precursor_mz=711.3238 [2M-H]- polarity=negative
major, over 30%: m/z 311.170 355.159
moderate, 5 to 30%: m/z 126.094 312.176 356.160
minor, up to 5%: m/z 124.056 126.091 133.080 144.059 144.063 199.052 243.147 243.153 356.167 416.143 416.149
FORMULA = C16H22F2N4O3
SMILES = C1(C)(C)CC(C(=O)N2CCC(n3nnc(C(=O)O)c3C(F)F)CC2)C1
INSTRUMENT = Bruker timsTOF Pro 2
COLLISION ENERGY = 20/40/60 eV combined
CCS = 258.2
